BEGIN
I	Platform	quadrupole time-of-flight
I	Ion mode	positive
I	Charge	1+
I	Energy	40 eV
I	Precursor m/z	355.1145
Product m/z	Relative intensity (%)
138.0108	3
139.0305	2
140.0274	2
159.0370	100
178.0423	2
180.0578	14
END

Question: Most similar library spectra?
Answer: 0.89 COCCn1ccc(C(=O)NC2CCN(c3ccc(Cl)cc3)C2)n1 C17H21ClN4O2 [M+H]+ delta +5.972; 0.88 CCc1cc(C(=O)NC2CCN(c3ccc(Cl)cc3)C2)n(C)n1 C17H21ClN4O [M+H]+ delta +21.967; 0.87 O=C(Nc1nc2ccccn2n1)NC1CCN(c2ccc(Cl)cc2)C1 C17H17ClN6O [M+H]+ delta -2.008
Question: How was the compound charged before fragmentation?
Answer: [M+H]+
Question: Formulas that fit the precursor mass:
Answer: C16H17ClF2N4O (+3.8 ppm), C9H20F2N2O10 (-3.9 ppm), C14H21F3N2OS2 (+7.0 ppm); 103 CHNOPSFCl formulas within 10 ppm
Question: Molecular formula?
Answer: C16H17ClF2N4O
Question: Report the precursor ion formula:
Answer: C16H18ClF2N4O+
Question: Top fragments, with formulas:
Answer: 180.0578 C10H11ClN+
Question: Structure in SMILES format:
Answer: Cn1cc(C(=O)NC2CCN(c3ccc(Cl)cc3)C2)c(C(F)F)n1
